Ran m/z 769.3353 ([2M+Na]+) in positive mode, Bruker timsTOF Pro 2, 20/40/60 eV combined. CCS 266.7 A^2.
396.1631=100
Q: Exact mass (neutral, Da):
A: 373.1726
Q: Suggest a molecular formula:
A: C16H22F3N5O2
Q: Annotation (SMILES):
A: Cc1nc(C(C)(C)NC(=O)C(C)c2c(C)nn(CC(F)(F)F)c2C)no1
